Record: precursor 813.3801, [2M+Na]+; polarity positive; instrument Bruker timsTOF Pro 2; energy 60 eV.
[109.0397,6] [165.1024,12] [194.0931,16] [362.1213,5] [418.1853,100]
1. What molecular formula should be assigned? C21H25N5O3
2. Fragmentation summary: 418.1853 C21H25N5NaO3+, 194.0931 C9H12N3O2+, 165.1024 C9H13N2O+, 109.0397 C5H5N2O+
3. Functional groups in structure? amide; benzene ring; morpholine; pyrazole
4. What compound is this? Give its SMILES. Cc1cc(C(=O)N2CCOCC2c2noc(-c3ccccc3)n2)nn1C(C)(C)C
